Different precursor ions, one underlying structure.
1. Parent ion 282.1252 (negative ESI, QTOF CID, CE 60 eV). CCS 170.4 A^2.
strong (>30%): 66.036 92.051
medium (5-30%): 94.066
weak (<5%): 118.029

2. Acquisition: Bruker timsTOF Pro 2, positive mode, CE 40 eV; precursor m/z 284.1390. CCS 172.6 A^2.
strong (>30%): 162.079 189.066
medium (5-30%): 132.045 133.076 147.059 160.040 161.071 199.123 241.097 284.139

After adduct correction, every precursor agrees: 283.1325 from 282.1252 as [M-H]-; 283.1317 from 284.1390 as [M+H]+.
FORMULA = C16H17N3O2
FRAGMENTS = from the [M-H]- precursor, 94.066 C6H8N-; 92.051 C6H6N-; 66.036 C4H4N-
SMILES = CN1Cc2c(NC(=O)C3(C#N)CCCC3)cccc2C1=O
